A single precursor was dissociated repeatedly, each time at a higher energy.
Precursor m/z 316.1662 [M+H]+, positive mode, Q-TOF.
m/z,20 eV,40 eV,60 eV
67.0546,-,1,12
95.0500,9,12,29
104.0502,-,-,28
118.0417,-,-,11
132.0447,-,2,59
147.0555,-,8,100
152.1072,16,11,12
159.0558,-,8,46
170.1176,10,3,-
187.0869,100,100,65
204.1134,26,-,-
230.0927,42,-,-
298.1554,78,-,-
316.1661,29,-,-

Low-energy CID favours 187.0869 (C11H11N2O+), whereas high-energy CID favours 147.0555 (C8H7N2O+).
Write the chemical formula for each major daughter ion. 298.1554 C17H20N3O2+; 230.0927 C12H12N3O2+; 204.1134 C11H14N3O+; 187.0869 C11H11N2O+; 170.1176 C9H16NO2+; 159.0558 C9H7N2O+; 152.1072 C9H14NO+; 147.0555 C8H7N2O+
Suggest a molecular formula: C17H21N3O3
2D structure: CC(Cn1ncc2ccccc2c1=O)NC(=O)C1(O)CCCC1
